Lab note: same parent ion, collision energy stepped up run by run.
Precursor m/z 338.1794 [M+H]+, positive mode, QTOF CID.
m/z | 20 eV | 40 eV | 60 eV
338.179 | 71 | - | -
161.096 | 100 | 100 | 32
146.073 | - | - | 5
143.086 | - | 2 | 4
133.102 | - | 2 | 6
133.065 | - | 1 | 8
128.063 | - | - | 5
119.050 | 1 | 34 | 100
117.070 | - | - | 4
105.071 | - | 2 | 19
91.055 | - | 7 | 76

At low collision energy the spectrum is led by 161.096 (C11H13O+); at high energy, 119.050 (C8H7O+) takes over.
What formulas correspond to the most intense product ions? 161.096 C11H13O+; 119.050 C8H7O+; 105.071 C8H9+; 91.055 C7H7+. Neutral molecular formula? C18H27NO3S. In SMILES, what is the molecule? CCS(=O)(=O)C1CCN(Cc2cccc3c2OC(C)(C)C3)CC1. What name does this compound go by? 1-[(2,2-dimethyl-2,3-dihydro-1-benzofuran-7-yl)methyl]-4-(ethanesulfonyl)piperidine.
